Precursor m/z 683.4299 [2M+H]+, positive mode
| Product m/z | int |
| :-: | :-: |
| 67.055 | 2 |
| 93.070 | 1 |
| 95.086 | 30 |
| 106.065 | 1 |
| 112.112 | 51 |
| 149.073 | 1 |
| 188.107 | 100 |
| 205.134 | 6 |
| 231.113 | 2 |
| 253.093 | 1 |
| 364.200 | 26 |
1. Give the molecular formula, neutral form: C20H27N3O2
2. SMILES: O=C(NCc1cccc(NC(=O)C2CCC2)c1)NCC1CC=CCC1
3. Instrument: Bruker timsTOF Pro 2
4. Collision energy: 60 eV
5. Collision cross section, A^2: 262.0
